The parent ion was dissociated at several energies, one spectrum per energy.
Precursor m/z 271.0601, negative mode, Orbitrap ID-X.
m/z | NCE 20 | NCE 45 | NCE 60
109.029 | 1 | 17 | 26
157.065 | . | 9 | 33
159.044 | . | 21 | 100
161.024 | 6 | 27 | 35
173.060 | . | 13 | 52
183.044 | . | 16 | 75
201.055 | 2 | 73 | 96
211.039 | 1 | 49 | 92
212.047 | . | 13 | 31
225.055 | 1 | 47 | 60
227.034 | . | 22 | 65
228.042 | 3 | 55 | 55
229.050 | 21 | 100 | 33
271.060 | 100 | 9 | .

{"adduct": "[M-H]-", "fragments": "229.050 C13H9O4-, 228.042 C13H8O4-, 227.034 C13H7O4-, 225.055 C14H9O3-, 212.047 C13H8O3-, 211.039 C13H7O3-, 201.055 C12H9O3-, 183.044 C12H7O2-", "formula": "C15H12O5", "name": "Protosappanin A", "smiles": "O=C1COc2cc(O)ccc2-c2cc(O)c(O)cc2C1", "main_genus": "Biancaea"}
